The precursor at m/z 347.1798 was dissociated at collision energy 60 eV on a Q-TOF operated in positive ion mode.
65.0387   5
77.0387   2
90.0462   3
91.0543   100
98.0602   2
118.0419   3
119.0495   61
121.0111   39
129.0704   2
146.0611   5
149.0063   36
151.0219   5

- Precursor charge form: [M+H]+
- Mass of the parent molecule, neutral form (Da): 346.1715
- Anyone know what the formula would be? C19H26N2O2S
- Give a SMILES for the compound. O=C1NCCCCC1SCc1cccc(C(=O)N2CCCCC2)c1
